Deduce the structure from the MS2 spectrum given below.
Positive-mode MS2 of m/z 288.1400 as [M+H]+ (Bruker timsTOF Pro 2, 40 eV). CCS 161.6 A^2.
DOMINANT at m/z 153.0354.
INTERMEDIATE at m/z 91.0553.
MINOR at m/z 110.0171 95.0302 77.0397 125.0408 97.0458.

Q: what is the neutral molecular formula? C17H18FNO2. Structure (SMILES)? COc1ccc(C(=O)NCCCc2ccccc2)c(F)c1. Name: 2-fluoro-4-methoxy-N-(3-phenylpropyl)benzamide.
